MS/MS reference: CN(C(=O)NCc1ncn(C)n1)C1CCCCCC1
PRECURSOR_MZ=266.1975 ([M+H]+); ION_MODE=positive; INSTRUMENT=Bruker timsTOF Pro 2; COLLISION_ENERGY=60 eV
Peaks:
strong (>30%): 96.0559
medium (5-30%): 69.0451 97.1005
CCS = 165.2
